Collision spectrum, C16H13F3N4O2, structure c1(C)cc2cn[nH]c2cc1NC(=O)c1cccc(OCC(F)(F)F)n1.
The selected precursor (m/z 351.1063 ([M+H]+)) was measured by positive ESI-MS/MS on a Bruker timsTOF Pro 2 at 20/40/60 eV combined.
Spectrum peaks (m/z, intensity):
• 351.1075 ... 100
• 176.0323 ... 39
• 174.0668 ... 15
• 93.0218 ... 15
• 194.0431 ... 5
• 250.0853 ... 5
• 204.0275 ... 4
• 146.0719 ... 3
• 333.0959 ... 3
• 178.0483 ... 3
CCS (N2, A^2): 181.0
